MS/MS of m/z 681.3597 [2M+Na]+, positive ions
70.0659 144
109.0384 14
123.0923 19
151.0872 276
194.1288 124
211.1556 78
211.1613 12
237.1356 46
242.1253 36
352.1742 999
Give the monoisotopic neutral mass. 329.1852
What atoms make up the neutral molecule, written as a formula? C17H23N5O2
Canonical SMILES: CC(C)n1ccc(CC(=O)N2CCCC2c2noc(C3CC3)n2)n1
MS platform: Bruker timsTOF Pro 2
Collision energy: 60 eV
Collision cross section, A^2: 247.2
